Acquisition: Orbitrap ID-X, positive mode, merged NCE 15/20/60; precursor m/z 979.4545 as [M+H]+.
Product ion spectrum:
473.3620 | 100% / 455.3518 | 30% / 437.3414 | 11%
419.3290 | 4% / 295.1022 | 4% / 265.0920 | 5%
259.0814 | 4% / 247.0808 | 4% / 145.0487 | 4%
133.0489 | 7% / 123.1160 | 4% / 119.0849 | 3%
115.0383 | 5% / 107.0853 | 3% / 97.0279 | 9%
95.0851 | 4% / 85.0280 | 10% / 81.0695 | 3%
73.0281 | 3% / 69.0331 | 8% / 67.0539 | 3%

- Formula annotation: C46H74O20S
- Which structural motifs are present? alcohol; sulfate ester; glycoside; steroid-type tetracycle
- Top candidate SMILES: C1OC(OC2CCC3(C)C(CCC4(C)C3CCC3C5C6(CC34CO6)OCC(C=C(C)C)C5(C)O)C2(C)C)C(OC2OC(CO)C(O)C2O)C(OC2OC(COS(=O)(=O)O)C(O)C(O)C2O)C1O
- Compound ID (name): Bacopaside I
